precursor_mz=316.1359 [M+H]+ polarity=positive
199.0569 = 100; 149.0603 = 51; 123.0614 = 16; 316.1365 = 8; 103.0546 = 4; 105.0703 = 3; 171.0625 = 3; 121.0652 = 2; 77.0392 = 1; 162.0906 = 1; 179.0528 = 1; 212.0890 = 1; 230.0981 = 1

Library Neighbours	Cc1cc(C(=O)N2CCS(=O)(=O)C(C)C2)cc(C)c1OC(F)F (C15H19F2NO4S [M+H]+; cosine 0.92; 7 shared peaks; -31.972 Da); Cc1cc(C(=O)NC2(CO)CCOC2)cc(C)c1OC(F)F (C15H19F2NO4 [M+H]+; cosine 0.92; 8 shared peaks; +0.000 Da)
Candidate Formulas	C15H19F2NO4 (+1.3 ppm), C10H20ClF2N5O2 (+4.0 ppm), C15H22FNO3S (-5.8 ppm), C13H19ClFN5O (+7.6 ppm); 40 CHNOPSFCl formulas within 10 ppm
Formula	C15H19F2NO4
Fragments	199.0569 C10H9F2O2+; 105.0703 C8H9+; 103.0546 C8H7+
Smiles	Cc1cc(C(=O)N(C)C2COCC2O)cc(C)c1OC(F)F
Instrument	Bruker timsTOF Pro 2
Collision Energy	40 eV
Ccs	172.1
